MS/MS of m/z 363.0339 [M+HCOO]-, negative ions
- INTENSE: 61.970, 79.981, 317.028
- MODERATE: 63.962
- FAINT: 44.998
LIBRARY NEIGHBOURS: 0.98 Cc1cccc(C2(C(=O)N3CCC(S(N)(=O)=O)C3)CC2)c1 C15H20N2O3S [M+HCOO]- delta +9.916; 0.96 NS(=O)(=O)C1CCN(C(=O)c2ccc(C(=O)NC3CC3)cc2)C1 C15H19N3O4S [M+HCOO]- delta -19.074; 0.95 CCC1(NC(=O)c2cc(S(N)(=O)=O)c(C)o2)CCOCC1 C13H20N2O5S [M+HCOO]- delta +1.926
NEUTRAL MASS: 318.0354
FORMULA: C11H12ClFN4O2S
FRAGMENTS: 317.028 C11H11ClFN4O2S-, 79.981 H2NO2S-, 63.962 O2S-, 61.970 NOS-
GROUPS: sulfonamide, benzene ring, aryl fluoride, aryl chloride
SMILES: NS(=O)(=O)CCc1cn(Cc2ccc(F)c(Cl)c2)nn1
INSTRUMENT: Orbitrap ID-X, MSn scans merged into one pseudo-MS2
COLLISION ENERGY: NCE 15/20/40/60 merged
